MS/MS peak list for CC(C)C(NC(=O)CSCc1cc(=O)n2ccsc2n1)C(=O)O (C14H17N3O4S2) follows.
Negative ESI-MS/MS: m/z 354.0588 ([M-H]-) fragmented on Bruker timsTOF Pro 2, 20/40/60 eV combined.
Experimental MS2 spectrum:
72.976,8 97.994,16 114.092,8 116.071,100 123.002,25 144.049,53 158.085,12 159.084,6 165.013,36 177.013,7 205.007,13 233.073,5 276.081,97 320.071,46 354.058,23
CCS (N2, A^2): 183.5
